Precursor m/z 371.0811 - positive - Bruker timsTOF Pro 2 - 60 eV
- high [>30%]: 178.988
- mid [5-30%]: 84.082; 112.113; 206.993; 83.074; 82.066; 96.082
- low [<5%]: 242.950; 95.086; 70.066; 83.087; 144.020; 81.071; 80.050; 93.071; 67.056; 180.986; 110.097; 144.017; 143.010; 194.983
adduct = [M+H]+
formula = C14H18ClF3N2O2S
smiles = CC(NS(=O)(=O)c1cc(C(F)(F)F)ccc1Cl)C1CCCNC1
